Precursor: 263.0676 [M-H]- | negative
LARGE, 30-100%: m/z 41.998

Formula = C12H12N2O5
Fragments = 41.998 CNO-
Diagnostic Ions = 41.998 = cyanate
Smiles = O=C(O)C1CNC(=O)N1C(=O)OCc1ccccc1
Instrument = Orbitrap ID-X
Collision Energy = NCE 60
